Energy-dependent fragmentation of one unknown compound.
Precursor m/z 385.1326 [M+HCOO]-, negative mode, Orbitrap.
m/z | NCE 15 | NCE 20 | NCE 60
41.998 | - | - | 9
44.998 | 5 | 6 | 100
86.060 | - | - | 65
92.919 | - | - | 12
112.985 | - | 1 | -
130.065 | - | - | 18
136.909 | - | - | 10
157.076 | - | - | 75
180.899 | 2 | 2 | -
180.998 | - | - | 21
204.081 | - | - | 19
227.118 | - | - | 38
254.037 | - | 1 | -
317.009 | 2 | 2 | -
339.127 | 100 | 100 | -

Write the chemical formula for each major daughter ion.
339.127 C20H20ClN2O-; 227.118 C14H15N2O-; 86.060 C4H8NO-
Which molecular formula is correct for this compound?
C20H21ClN2O
What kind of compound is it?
Organoheterocyclic compounds > Indoles and derivatives > Indoles
What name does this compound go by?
N-[2-(2-chlorophenyl)-2-(1H-indol-3-yl)ethyl]-2-methylpropanamide
Enter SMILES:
CC(C)C(=O)NCC(c1ccccc1Cl)c1c[nH]c2ccccc12
